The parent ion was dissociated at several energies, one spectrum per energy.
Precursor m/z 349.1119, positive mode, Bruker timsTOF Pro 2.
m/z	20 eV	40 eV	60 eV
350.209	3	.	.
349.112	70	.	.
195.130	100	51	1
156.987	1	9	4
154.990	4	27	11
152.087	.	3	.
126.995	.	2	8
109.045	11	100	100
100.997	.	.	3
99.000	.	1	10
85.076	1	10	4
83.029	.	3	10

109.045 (C7H6F+) becomes the base peak at high energy, while 195.130 (C11H16FN2+) holds that role at low energy.
Identify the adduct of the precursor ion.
[M+H]+
Major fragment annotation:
195.130 C11H16FN2+, 154.990 C7H4ClO2+, 109.045 C7H6F+, 99.000 C5H4Cl+, 85.076 C4H9N2+
Provide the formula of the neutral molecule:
C18H18ClFN2O2
Candidate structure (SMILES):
O=C(c1cc(Cl)ccc1O)N1CCN(Cc2ccccc2F)CC1
